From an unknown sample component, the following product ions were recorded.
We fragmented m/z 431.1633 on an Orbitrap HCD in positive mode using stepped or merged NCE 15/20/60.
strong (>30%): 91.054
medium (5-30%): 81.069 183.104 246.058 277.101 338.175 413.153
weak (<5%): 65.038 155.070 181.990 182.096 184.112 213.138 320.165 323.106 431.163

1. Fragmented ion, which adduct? [M+H]+
2. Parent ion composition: C22H27N2O5S+
3. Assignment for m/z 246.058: C13H12NO2S+
4. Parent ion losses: H2O (water) to 413.153
5. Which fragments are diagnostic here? 91.054 = benzyl/tropylium
6. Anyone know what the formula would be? C22H26N2O5S
7. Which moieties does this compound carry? carboxylic acid, amide, sulfonamide, benzene ring
8. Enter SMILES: CN(Cc1ccccc1)S(=O)(=O)c1ccc(NC(=O)C2CCCCC2C(=O)O)cc1
